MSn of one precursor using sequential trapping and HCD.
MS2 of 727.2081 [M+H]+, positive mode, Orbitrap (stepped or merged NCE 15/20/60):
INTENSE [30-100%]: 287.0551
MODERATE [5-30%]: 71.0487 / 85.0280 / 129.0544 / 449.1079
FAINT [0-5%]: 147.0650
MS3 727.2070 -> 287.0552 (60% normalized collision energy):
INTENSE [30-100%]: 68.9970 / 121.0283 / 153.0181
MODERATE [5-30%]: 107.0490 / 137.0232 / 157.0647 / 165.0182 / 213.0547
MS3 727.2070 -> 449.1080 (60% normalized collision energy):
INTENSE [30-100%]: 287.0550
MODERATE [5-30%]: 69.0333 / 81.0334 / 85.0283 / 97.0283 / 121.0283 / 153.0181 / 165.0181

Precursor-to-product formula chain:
C32H39O19+ -(C17H28O13)-> C15H11O6+
C32H39O19+ -(C11H18O8)-> C21H21O11+
Question: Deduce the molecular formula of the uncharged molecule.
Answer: C32H38O19
Question: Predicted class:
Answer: Phenylpropanoids and polyketides / Flavonoids
Question: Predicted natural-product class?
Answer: Shikimates and Phenylpropanoids / Flavonoids
Question: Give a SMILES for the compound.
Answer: CC1OC(OCC2OC(Oc3c(-c4ccc(O)cc4)oc4cc(O)cc(O)c4c3=O)C(OC3OCC(O)C(O)C3O)C(O)C2O)C(O)C(O)C1O
Question: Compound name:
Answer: Camelliaside B
